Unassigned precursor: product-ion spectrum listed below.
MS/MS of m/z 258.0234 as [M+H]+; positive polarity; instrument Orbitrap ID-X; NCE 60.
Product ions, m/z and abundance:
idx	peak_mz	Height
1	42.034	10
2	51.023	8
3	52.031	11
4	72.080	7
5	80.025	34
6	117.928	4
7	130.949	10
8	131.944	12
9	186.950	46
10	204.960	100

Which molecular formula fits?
C9H12BrN3O
Connectivity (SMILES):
Cc1[nH]nc(C(=O)N2CC(C)C2)c1Br
